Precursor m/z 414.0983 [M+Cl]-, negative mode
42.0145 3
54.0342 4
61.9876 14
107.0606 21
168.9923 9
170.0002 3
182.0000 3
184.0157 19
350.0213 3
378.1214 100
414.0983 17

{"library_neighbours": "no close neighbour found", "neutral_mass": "379.1299", "formula": "C18H22ClN3O4", "precursor_ion": "C18H22Cl2N3O4-", "rdbe": "9", "smiles": "COc1cc(CNC(=O)c2n[nH]c3c2CC(C)OC3C)cc(Cl)c1OC", "instrument": "Orbitrap ID-X", "collision_energy": "stepped or merged NCE 15/20/60"}
